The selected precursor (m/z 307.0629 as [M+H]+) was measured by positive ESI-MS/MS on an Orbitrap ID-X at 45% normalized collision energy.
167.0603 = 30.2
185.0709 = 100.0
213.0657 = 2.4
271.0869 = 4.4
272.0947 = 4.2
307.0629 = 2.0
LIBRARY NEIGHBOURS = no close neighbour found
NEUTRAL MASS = 306.0560
CANDIDATE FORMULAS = C18H11ClN2O (-1.2 ppm), C13H8F2N4O3 (-2.7 ppm), C10H17F3O3S2 (-4.9 ppm); 35 CHNOPSFCl formulas within 5 ppm
FORMULA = C18H11ClN2O
FRAGMENTS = 272.0947 C18H12N2O+; 271.0869 C18H11N2O+; 167.0603 C11H7N2+
SMILES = O=C(c1ccccc1Cl)c1nccc2c1[nH]c1ccccc12
